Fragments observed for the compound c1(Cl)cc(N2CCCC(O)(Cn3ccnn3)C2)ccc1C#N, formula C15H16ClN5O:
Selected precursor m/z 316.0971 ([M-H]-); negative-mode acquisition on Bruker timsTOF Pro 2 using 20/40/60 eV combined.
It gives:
Dominant: 68.026 [C2H2N3-]	233.049 [C12H10ClN2O-]
Intermediate: 96.045 [C5H6NO-]	135.994 [C7H3ClN-]	151.008 [C7H4ClN2-]	165.022 [C8H6ClN2-]	197.071 [C12H9N2O-]
Ion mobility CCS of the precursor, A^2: 171.3
